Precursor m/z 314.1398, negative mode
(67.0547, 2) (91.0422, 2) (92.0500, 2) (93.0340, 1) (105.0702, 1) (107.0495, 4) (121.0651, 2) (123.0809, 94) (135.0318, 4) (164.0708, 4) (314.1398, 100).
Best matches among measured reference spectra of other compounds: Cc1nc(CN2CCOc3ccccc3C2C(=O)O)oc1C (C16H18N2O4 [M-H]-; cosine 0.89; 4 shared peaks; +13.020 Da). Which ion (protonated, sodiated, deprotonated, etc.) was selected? [M-H]-. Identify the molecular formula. C18H21NO4. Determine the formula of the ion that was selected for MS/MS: C18H20NO4-. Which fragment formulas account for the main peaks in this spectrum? 164.0708 C9H10NO2-, 135.0318 C7H5NO2-, 123.0809 C8H11O-, 107.0495 C7H7O-. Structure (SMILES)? CCOC(=O)c1ccc(NC(=O)CCc2ccc(CC)o2)cc1. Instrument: Orbitrap ID-X. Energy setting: merged NCE 20/45/60.
